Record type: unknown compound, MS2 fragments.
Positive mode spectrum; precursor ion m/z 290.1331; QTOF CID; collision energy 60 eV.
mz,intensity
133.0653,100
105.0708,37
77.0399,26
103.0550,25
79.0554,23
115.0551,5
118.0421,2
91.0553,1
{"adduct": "[M+H]+", "neutral_mass": "289.1249", "diagnostic_ions": "77.0399 = phenyl", "formula": "C15H19N3OS", "smiles": "CC(C)(C)c1nnc(NCc2ccc3c(c2)CCO3)s1"}
